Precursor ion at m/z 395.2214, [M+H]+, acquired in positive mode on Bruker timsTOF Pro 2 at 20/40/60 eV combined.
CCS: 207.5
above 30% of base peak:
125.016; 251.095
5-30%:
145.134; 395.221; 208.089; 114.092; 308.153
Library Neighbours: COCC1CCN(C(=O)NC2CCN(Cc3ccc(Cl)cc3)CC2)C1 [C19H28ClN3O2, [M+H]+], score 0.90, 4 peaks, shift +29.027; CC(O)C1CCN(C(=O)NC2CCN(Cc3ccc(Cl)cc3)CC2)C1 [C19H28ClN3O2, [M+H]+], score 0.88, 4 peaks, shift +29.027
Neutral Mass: 394.2136
Candidate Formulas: C20H31ClN4O2 (+1.4 ppm), C22H31FO5 (-3.6 ppm), C10H26F4N10O2 (-8.9 ppm); 65 CHNOPSFCl formulas within 10 ppm
Formula: C20H31ClN4O2
Precursor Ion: C20H32ClN4O2+
Neutral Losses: C4H9NO (morpholine) to 308.153
Smiles: CN(CCN1CCOCC1)C(=O)NC1CCN(Cc2ccc(Cl)cc2)CC1
Name: 1-{1-[(4-chlorophenyl)methyl]piperidin-4-yl}-3-methyl-3-[2-(morpholin-4-yl)ethyl]urea
